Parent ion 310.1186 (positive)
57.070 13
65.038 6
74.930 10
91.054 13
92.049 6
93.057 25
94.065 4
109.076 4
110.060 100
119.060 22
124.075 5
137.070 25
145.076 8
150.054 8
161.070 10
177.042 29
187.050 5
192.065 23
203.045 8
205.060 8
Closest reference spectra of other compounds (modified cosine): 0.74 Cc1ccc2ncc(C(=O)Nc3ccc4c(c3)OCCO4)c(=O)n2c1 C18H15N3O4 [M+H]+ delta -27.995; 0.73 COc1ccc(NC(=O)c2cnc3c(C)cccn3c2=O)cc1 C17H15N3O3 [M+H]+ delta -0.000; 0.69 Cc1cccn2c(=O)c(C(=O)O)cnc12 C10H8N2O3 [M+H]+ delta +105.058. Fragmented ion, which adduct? [M+H]+. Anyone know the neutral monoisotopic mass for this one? 309.1113. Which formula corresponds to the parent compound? C17H15N3O3. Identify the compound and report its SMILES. COc1ccccc1NC(=O)c1cnc2ccc(C)cn2c1=O. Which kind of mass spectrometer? Orbitrap ID-X. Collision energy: NCE 60%.
